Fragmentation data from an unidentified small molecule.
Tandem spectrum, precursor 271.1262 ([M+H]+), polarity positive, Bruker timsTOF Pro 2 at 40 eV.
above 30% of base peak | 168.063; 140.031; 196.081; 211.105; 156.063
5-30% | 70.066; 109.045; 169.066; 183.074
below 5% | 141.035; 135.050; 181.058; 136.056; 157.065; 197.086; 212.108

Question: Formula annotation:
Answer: C13H16F2N2O2
Question: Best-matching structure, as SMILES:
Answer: O=C(O)CCN1CCN(c2cc(F)ccc2F)CC1
